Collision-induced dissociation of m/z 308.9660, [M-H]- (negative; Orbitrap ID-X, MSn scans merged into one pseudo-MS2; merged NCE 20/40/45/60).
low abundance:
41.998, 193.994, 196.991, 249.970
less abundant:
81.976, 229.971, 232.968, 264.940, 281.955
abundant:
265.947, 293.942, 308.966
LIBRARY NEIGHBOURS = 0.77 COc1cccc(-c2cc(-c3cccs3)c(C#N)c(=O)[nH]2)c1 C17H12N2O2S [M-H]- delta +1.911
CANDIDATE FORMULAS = C11HClF6N2 (+0.1 ppm), C13H8Cl2N2OS (-0.5 ppm), C7H12ClFO6S2 (-4.9 ppm); 36 CHNOPSFCl formulas within 5 ppm
FORMULA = C13H8Cl2N2OS
FRAGMENTS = 293.942 C12H4Cl2N2OS-, 281.955 C12H6Cl2NOS-, 265.947 C11H4Cl2N2S-, 232.968 C11H3Cl2N2-, 229.971 C11H3ClN2S-
DIAGNOSTIC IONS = 41.998 = cyanate
SMILES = CSc1cc(-c2ccc(Cl)cc2Cl)[nH]c(=O)c1C#N
